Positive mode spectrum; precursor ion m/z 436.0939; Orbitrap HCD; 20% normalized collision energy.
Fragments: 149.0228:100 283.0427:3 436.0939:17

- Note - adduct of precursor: [M+H]+
- Proposed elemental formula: C20H16F3N3O3S
- What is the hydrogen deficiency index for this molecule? 13
- In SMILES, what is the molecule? O=C(c1ccc2c(c1)OCO2)N1CCN(c2nc3c(C(F)(F)F)cccc3s2)CC1
